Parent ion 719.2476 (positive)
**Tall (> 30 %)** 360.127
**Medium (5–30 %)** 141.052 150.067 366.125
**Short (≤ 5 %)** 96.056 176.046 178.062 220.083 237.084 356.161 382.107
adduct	[2M+H]+
formula	C17H15F2N5O2
precursor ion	C34H31F4N10O4+
fragments	360.127 C17H16F2N5O2+, 150.067 C7H8N3O+
rdbe	12
groups	lactam; benzene ring; pyrazole; aryl fluoride
smiles	CC(c1noc(C2CC(=O)N(c3cn[nH]c3)C2)n1)c1c(F)cccc1F
instrument	Bruker timsTOF Pro 2
collision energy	20/40/60 eV combined
ccs	251.7
